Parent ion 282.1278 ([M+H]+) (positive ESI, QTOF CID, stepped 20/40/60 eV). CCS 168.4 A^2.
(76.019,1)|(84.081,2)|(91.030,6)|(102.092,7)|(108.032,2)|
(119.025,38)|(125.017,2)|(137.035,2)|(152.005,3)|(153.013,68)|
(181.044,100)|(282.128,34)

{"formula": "C13H19N3O2S", "fragments": "181.044 C8H9N2OS+; 153.013 C6H5N2OS+; 119.025 C6H3N2O+; 102.092 C5H12NO+; 91.030 C5H3N2+", "smiles": "CCSc1ccc(NC(=O)N2CCCC(O)C2)cn1"}
